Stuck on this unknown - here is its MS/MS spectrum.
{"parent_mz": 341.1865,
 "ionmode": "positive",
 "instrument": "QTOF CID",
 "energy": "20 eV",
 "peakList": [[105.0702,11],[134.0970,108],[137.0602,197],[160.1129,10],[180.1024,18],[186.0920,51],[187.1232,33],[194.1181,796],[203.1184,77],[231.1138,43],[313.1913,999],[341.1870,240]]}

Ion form [M+H]+; neutral M computed as 341.1865 - 1.0073 = 340.1792.
Note: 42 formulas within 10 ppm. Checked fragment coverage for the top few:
C20H24N2O3 +1.6 ppm, 100%
C10H22F2N8O3 +2.7 ppm, 85%
C15H25ClN6O +4.1 ppm, 63%
C14H25N6O2P +4.6 ppm, 100%
C13H21FN8O2 +6.1 ppm, 57%
Fragment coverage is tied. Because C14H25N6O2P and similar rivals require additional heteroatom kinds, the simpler C20H24N2O3 is chosen (+1.6 ppm; RDBE 10).
Fragment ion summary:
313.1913 C19H25N2O2+, loss of carbon monoxide (CO)
231.1138 C13H15N2O2+, loss of C7H10O
203.1184 C12H15N2O+, loss of C8H10O2
194.1181 C11H16NO2+, loss of C9H9NO
187.1232 C12H15N2+, loss of C8H10O3
186.0920 C12H12NO+, loss of C8H13NO2
137.0602 C8H9O2+, loss of C12H16N2O
134.0970 C9H12N+, loss of C11H13NO3
For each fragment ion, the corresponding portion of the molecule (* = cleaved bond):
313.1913 *NCCCN(C(=O)c1cc(C)c(CC)o1)C(*)Cc1ccccc1
231.1138 *C(=O)N1CCCNC(=O)C1Cc1ccccc1
203.1184 *N1CCCNC(=O)C1Cc1ccccc1
194.1181 *CCCN(*)C(=O)c1cc(C)c(CC)o1
Identified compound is 3-benzyl-4-(5-ethyl-4-methylfuran-2-carbonyl)-1,4-diazepan-2-one; C20H24N2O3; CCc1oc(C(=O)N2CCCNC(=O)C2Cc2ccccc2)cc1C
